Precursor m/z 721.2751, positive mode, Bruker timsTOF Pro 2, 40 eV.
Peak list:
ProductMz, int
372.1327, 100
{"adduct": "[2M+Na]+", "formula": "C20H19N3O3", "precursor_ion": "C40H38N6NaO6+"}
